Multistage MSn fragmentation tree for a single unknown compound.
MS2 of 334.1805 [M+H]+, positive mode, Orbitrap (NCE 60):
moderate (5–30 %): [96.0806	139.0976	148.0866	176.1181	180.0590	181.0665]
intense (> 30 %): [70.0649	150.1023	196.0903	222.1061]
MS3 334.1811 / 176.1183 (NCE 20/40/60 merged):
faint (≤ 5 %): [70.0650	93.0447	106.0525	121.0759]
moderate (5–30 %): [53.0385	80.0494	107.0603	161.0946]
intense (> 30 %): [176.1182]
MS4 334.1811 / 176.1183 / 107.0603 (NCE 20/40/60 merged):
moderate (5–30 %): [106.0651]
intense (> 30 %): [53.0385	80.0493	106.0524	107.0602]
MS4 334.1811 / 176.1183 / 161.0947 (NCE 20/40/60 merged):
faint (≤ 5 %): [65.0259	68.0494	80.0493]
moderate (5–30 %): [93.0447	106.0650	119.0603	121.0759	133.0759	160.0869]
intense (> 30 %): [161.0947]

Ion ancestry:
C15H24N7S+, minus C5H10N4S gives C10H14N3+, minus C4H7N gives C6H7N2+
C15H24N7S+, minus C5H10N4S gives C10H14N3+, minus CH3 gives C9H11N3+
Which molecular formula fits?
C15H23N7S
Suggested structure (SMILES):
CCc1cc(N2CCN(CCn3nccn3)CC2)nc(SC)n1
Record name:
4-ethyl-2-(methylsulfanyl)-6-{4-[2-(2H-1,2,3-triazol-2-yl)ethyl]piperazin-1-yl}pyrimidine
